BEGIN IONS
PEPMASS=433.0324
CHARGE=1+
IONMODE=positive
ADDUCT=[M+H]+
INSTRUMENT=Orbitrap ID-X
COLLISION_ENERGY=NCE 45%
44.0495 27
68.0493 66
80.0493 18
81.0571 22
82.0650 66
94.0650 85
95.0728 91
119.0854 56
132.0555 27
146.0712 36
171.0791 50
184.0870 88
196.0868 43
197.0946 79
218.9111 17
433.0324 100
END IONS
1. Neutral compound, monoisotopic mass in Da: 432.0256
2. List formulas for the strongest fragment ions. 197.0946 C12H11N3+, 184.0870 C11H10N3+, 95.0728 C6H9N+, 94.0650 C6H8N+, 82.0650 C5H8N+
3. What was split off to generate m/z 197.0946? C6H7BrNO2S
4. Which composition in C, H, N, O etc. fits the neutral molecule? C18H17BrN4O2S
5. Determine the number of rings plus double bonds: 12
6. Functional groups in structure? aniline nitrogen, nitrile, sulfonamide, benzene ring, pyridine, pyrrolidine, aryl bromide
7. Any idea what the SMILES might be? N#Cc1ccc(N2CC3CN(S(=O)(=O)c4ccccc4Br)CC3C2)nc1
